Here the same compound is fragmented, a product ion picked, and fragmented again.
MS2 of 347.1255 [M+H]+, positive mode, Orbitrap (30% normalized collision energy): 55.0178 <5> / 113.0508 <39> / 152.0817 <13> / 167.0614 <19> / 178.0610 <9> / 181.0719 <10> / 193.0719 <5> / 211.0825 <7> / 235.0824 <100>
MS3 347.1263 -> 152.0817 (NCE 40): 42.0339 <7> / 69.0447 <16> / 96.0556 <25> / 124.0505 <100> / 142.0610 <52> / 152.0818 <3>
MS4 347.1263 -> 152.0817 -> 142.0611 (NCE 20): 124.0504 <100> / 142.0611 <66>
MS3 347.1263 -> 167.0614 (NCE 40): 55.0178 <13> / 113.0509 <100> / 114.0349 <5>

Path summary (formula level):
C15H16FN6O3+ -(C7H8N4O2)-> C8H8FN2O+
Q: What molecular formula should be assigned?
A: C15H15FN6O3
Q: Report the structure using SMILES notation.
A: Cn1c(=O)c2c(ncn2CCC(=O)Nc2ccncc2F)n(C)c1=O
